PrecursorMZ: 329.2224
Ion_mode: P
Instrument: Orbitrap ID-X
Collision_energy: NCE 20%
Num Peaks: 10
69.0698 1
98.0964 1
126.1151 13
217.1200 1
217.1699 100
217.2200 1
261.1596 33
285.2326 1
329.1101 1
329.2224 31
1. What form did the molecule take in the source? [M+H]+
2. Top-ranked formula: C20H28N2O2
3. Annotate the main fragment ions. 261.1596 C15H21N2O2+; 217.1699 C14H21N2+; 126.1151 C7H14N2+
4. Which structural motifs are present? tertiary amine, carbamate, benzene ring, piperazine
5. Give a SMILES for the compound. O=C(OC1CCCC1)N1CCN(C2CC2)CC1Cc1ccccc1
6. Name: cyclopentyl 2-benzyl-4-cyclopropylpiperazine-1-carboxylate
